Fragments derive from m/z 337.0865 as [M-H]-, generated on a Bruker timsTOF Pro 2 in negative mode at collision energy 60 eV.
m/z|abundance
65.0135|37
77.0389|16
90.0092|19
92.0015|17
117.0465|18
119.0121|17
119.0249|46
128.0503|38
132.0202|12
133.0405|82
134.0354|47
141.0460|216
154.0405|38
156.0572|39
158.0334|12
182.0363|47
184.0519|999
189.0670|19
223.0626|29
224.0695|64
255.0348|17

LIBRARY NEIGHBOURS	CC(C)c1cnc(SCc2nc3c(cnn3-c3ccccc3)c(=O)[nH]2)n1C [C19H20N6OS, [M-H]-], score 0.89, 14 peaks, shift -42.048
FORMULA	C16H14N6OS
FRAGMENTS	224.0695 C12H8N4O-, 134.0354 C6H4N3O-, 65.0135 C3HN2-
SMILES	S(Cc1nc2c(cnn2-c2ccccc2)c(=O)[nH]1)c1nccn1C
